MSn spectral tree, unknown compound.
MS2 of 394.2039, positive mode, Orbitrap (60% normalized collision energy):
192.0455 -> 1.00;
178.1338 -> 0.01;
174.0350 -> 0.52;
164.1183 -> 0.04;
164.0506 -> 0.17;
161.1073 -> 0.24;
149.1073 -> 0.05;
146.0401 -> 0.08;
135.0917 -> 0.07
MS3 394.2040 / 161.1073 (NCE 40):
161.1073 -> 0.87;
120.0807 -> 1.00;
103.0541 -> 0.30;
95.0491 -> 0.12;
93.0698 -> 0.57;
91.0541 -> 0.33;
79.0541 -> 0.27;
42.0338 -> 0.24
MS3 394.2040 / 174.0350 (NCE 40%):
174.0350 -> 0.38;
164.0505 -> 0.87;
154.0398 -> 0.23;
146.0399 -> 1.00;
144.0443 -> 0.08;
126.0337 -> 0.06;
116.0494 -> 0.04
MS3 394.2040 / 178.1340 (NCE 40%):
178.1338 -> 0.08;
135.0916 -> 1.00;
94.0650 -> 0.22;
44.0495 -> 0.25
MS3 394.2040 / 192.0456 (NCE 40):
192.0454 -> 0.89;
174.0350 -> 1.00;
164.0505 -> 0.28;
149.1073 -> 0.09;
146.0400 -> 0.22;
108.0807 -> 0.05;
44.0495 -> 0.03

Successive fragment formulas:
C22H25FN5O+, minus C12H12FN3O gives C10H13N2+
C22H25FN5O+, minus C12H20N4 gives C10H5FNO+
C22H25FN5O+, minus C12H9FN2O gives C10H16N3+
C22H25FN5O+, minus C9H19FN4 gives C13H6NO+
adduct	[M+H]+
formula	C22H24FN5O
smiles	Cc1nc(C2CCN(C(=O)c3cc(F)cc4cccnc34)CC2)c2n1CCNC2
